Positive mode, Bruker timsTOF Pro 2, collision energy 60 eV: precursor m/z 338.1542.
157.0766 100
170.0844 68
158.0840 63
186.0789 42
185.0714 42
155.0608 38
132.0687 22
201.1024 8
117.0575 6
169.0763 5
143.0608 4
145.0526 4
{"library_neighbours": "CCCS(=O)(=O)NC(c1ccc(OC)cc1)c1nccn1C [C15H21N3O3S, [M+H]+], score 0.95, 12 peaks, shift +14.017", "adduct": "[M+H]+", "neutral_mass": "337.1460", "candidate_formulas": "C16H21ClFN5 (-0.1 ppm), C13H24FN3O4S (-0.7 ppm), C16H23N3O3S (+2.7 ppm), C18H24ClNO3 (+7.3 ppm), C16H26ClF2NS (+7.9 ppm); 47 CHNOPSFCl formulas within 10 ppm", "formula": "C16H23N3O3S", "fragments": "186.0789 C11H10N2O+, 185.0714 C11H9N2O+, 158.0840 C10H10N2+, 157.0766 C10H9N2+, 155.0608 C10H7N2+", "smiles": "CCCCS(=O)(=O)NC(c1ccc(OC)cc1)c1nccn1C", "name": "N-[(4-methoxyphenyl)(1-methyl-1H-imidazol-2-yl)methyl]butane-1-sulfonamide"}
